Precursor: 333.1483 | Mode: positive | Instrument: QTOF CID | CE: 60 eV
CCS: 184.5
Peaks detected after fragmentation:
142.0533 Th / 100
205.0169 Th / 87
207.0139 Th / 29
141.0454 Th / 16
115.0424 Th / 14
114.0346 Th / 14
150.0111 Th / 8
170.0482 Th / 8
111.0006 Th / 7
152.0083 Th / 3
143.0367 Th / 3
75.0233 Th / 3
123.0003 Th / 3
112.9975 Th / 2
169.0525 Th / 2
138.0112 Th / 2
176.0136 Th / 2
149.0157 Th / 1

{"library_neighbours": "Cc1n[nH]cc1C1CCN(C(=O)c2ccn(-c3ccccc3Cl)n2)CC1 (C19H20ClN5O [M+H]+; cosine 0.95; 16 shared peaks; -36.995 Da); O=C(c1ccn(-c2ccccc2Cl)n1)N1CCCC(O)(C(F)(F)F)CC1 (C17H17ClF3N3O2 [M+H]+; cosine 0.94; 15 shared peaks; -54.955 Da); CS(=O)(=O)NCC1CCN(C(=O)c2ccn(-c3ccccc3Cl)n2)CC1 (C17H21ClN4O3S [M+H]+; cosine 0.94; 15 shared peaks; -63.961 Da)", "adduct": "[M+H]+", "neutral_mass": "332.1404", "formula": "C17H21ClN4O", "fragments": "205.0169 C10H6ClN2O+; 142.0533 C9H6N2+; 141.0454 C9H5N2+", "name": "1-{1-[1-(3-chlorophenyl)-1H-pyrazole-3-carbonyl]piperidin-3-yl}ethan-1-amine", "smiles": "CC(N)C1CCCN(C(=O)c2ccn(-c3cccc(Cl)c3)n2)C1"}
